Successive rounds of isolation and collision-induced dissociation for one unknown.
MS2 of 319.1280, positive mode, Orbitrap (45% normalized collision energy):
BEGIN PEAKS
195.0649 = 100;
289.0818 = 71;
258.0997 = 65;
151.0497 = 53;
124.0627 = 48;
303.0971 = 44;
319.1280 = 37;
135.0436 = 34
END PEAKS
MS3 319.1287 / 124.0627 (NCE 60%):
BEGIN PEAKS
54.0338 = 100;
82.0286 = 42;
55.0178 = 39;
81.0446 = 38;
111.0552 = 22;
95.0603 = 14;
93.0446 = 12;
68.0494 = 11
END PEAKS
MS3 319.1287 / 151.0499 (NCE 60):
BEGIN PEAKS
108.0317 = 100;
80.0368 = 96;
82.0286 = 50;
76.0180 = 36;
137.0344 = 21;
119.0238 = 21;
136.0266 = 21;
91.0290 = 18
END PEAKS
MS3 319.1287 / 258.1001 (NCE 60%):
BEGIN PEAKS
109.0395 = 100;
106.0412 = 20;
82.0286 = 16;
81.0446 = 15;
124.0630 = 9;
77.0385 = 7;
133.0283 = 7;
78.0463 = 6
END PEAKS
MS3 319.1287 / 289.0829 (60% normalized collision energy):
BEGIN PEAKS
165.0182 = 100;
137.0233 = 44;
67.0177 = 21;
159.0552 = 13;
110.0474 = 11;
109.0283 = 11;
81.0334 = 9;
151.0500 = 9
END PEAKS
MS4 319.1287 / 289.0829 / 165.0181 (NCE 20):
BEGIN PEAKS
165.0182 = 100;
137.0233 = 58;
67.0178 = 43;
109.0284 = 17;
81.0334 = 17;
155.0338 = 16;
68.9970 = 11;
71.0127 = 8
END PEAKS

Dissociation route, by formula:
C16H19N2O5+, minus C10H11O4 gives C6H8N2O+
C16H19N2O5+, minus C9H12O3 gives C7H7N2O2+
C16H19N2O5+, minus C2H5O2 gives C14H14N2O3+
C16H19N2O5+, minus C2H6 gives C14H13N2O5+
The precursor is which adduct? [M+H]+
Give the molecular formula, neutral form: C16H18N2O5
Give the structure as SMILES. N(C(=O)c1cc(OC)c(OC)c(OC)c1)c1ccc(OC)nc1
